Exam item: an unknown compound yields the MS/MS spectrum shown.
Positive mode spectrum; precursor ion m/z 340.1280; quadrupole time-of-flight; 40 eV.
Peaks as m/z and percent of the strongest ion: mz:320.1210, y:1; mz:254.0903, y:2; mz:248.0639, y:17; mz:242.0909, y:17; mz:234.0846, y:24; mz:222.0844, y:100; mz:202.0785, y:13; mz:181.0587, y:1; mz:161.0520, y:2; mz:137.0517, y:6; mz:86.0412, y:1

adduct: [M+H]+
neutral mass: 339.1195
precursor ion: C16H17F3N3O2+
fragments: 242.0909 C11H11F3N3+
formula: C16H16F3N3O2
rdbe: 9
groups: amide; benzene ring; pyrazole; trifluoromethyl
smiles: Cc1cc(NC(=O)C2CCOC2)n(-c2ccccc2C(F)(F)F)n1
